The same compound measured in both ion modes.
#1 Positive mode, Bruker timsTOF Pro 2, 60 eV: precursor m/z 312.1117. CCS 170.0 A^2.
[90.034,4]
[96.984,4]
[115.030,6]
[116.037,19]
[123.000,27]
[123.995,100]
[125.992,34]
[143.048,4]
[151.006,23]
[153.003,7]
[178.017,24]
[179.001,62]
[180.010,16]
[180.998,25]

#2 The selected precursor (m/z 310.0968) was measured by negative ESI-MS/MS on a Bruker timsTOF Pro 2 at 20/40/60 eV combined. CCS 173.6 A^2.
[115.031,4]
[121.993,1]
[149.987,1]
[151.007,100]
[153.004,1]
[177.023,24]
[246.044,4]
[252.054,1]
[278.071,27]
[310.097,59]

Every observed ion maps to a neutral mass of 311.1044 from 312.1117 as [M+H]+; 311.1041 from 310.0968 as [M-H]-.
- What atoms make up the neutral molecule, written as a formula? C14H18ClN3O3
- Fragment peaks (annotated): from the [M-H]- precursor, 278.071 C13H13ClN3O2-; 246.044 C12H9ClN3O-; 151.007 C7H4ClN2-; 115.031 C7H3N2-
- Name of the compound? 5-chloro-N,N-bis(2-methoxyethyl)-1H-indazole-3-carboxamide
- What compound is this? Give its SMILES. COCCN(CCOC)C(=O)c1n[nH]c2ccc(Cl)cc12
